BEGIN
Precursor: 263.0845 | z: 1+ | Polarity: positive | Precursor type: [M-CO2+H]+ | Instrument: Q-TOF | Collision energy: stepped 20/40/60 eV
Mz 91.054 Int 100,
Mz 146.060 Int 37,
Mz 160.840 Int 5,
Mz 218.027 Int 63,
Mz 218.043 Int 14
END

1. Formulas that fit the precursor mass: C14H14N2O4S (-1.2 ppm), C8H15N6O3PS (+2.1 ppm), C14H11F5O2 (-2.8 ppm), C9H17F2O7P (-3.1 ppm), C7H14ClF3N6S (+9.6 ppm); 70 CHNOPSFCl formulas within 10 ppm
2. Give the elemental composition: C14H14N2O4S
3. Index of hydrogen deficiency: 9
4. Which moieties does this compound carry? ester; amide; methoxy; benzene ring; thiazole
5. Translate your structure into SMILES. COC(=O)CNC(=O)c1csc(-c2ccc(OC)cc2)n1
